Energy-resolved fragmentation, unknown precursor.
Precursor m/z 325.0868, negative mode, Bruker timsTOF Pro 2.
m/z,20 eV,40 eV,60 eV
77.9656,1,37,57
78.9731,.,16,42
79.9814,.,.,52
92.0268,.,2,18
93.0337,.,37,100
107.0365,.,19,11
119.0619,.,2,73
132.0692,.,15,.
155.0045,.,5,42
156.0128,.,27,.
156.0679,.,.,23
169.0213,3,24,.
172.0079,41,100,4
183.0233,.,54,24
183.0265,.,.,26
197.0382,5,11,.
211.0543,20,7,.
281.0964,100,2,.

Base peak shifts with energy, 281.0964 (C13H17N2O3S-) first, then 93.0337 (C6H5O-) at the top of the ramp.
Question: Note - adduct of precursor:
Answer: [M-H]-
Question: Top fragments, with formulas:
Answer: 281.0964 C13H17N2O3S-; 211.0543 C9H11N2O2S-; 197.0382 C8H9N2O2S-; 183.0233 C7H7N2O2S-; 172.0079 C6H6NO3S-; 169.0213 C7H7NO2S-; 156.0128 C6H6NO2S-; 155.0045 C6H5NO2S-
Question: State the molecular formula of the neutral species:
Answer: C14H18N2O5S
Question: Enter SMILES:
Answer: NS(=O)(=O)c1ccc(N2CCOC(C3CC3)C2)c(C(=O)O)c1
